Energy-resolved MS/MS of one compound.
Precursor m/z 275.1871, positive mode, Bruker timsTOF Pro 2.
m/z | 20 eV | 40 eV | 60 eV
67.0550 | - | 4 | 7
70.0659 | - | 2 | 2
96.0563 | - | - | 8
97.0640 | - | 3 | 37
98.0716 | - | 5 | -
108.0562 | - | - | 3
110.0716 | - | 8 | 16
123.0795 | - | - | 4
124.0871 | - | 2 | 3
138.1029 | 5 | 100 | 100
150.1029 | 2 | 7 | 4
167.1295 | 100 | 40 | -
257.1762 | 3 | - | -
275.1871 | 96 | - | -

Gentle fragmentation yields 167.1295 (C8H15N4+) as the main ion, while stronger fragmentation makes 138.1029 (C7H12N3+) the main ion.
Ionized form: [M+H]+
Key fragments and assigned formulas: 167.1295 C8H15N4+, 138.1029 C7H12N3+, 110.0716 C5H8N3+, 97.0640 C6H9O+
Top-ranked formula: C15H22N4O
Structure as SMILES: Cn1cnnc1C1CCCN(C(=O)CC2C=CCC2)C1
Compound: 2-(cyclopent-2-en-1-yl)-1-[3-(4-methyl-4H-1,2,4-triazol-3-yl)piperidin-1-yl]ethan-1-one
